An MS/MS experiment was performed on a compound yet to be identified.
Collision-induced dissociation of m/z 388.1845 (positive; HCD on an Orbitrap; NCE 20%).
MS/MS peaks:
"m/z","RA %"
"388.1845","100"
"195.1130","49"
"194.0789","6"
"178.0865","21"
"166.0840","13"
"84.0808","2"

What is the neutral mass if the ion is [M+H]+? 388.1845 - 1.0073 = 387.1772 Da.
Elemental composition C18H24F3N3O3 (+0.6 ppm, RDBE 7), picked from 40 formulas within 5 ppm.
Sub-formulas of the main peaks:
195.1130 C10H15N2O2+, loss of C8H10F3NO
194.0789 C8H11F3NO+, loss of C10H14N2O2
178.0865 C10H12NO2+, loss of C8H13F3N2O
166.0840 C7H11F3N+, loss of C11H14N2O3
Proposed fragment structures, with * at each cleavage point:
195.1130 *NC1CCN(C(=O)c2ccco2)CC1
194.0789 *C(=O)C1CCCN(CC(F)(F)F)C1
178.0865 *C1CCN(C(=O)c2ccco2)CC1
166.0840 *C1CCCN(CC(F)(F)F)C1
The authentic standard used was N-[1-(furan-2-carbonyl)piperidin-4-yl]-1-(2,2,2-trifluoroethyl)piperidine-3-carboxamide, C18H24F3N3O3, SMILES o1cccc1C(=O)N1CCC(NC(=O)C2CCCN(CC(F)(F)F)C2)CC1.
